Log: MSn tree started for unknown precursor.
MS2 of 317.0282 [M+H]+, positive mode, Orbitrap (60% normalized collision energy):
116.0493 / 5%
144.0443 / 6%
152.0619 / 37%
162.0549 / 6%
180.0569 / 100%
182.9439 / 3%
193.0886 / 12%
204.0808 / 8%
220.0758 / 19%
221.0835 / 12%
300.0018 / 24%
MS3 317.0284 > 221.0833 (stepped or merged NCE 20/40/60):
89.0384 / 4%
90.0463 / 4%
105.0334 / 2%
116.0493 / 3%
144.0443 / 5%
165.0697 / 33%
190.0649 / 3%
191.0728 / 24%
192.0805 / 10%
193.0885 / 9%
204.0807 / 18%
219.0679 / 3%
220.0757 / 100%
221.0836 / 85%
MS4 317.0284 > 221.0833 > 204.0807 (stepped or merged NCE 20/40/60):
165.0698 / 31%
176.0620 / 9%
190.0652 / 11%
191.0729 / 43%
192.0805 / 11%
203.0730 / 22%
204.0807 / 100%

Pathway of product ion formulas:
C15H14BrN2O+ -(BrH3N)-> C15H11NO+ -(HO)-> C15H10N+
- Determine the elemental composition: C15H13BrN2O
- Name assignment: 2-(4-bromophenyl)-2-methyl-2,3-dihydro-4(1H)-quinazolinone
- Best-matching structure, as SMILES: CC1(c2ccc(Br)cc2)NC(=O)c2ccccc2N1
